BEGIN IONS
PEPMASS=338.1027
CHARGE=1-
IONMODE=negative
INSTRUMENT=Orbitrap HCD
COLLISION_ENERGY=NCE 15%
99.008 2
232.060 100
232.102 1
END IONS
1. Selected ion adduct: [M-H]-
2. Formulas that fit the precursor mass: C19H17NO5 (-2.1 ppm), C12H22F5NS2 (-4.1 ppm), C13H22ClNO7 (+4.4 ppm), C14H20F3NO3S (-4.8 ppm); 36 CHNOPSFCl formulas within 5 ppm
3. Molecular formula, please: C19H17NO5
4. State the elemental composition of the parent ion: C19H16NO5-
5. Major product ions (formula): 232.060 C12H10NO4-
6. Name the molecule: methyl 4-[(5-oxo-2-phenyloxolane-3-carbonyl)amino]benzoate
7. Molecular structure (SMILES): COC(=O)c1ccc(NC(=O)C2CC(=O)OC2c2ccccc2)cc1
